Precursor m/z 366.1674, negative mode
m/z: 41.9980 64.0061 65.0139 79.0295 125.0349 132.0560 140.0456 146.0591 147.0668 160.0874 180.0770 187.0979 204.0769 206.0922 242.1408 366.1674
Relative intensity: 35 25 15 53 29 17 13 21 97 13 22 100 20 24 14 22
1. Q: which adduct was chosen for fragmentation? [M-H]-
2. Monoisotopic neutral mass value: 367.1757
3. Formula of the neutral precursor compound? C18H21N7O2
4. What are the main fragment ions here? 187.0979 C10H11N4-, 147.0668 C7H7N4-, 79.0295 C4H3N2-
5. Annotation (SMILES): Cc1cc2c(N3CC4CN(c5cc(=O)n(C)c(=O)[nH]5)CC4C3)nccn2n1
6. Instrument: Orbitrap ID-X
7. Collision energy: NCE 60
